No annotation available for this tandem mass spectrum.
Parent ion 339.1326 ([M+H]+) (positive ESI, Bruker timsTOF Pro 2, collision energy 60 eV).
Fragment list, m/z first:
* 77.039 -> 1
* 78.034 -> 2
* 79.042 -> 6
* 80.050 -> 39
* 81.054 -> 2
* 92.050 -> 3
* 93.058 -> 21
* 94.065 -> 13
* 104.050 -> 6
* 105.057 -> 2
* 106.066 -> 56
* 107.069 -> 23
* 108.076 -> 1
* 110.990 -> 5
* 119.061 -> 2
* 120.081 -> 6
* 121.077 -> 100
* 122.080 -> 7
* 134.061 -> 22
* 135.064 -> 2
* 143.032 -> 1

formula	C17H17F3N2O2
groups	amide; benzene ring; pyridine; trifluoromethyl
smiles	CC(Oc1ccccc1C(F)(F)F)C(=O)N(C)Cc1ccncc1
